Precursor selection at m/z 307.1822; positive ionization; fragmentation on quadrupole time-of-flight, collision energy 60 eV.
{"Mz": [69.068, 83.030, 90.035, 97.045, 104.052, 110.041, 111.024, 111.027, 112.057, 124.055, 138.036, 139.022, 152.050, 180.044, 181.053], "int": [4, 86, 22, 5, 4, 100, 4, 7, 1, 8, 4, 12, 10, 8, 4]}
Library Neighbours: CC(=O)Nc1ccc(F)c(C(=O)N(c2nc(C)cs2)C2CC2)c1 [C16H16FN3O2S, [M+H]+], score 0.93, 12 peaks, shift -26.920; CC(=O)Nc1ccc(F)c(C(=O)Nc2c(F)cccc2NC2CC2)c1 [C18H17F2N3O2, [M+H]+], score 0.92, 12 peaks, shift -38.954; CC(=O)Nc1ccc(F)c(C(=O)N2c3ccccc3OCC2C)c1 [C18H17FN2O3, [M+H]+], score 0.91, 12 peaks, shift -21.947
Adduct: [M+H-H2O]+
Candidate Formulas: C17H25FN2O3 (+1.8 ppm), C14H26F2N2O4 (-1.8 ppm), C14H30Cl2N4 (+2.3 ppm), C15H25ClN6 (+7.9 ppm), C12H23F3N6O (-9.4 ppm); 26 CHNOPSFCl formulas within 10 ppm
Formula: C17H25FN2O3
Fragments: 181.053 C9H8FNO2+; 138.036 C7H5FNO+; 124.055 C7H7FN+; 110.041 C6H5FN+; 97.045 C6H6F+
Smiles: CC(=O)Nc1ccc(F)c(C(=O)NCC(C)(O)CCC(C)C)c1
